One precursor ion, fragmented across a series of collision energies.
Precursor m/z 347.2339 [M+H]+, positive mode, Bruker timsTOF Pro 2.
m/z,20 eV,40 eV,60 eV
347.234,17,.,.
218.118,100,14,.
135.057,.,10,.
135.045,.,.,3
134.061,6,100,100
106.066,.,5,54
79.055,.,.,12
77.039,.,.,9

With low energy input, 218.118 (C13H16NO2+) is the prominent product ion; with high energy input, 134.061 (C8H8NO+) is.
1. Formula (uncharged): C20H30N2O3
2. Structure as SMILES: Cc1cc(C(=O)NCC(CO)C2CCC2)ccc1NC(=O)CC(C)C
3. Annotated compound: N-(2-cyclobutyl-3-hydroxypropyl)-3-methyl-4-(3-methylbutanamido)benzamide
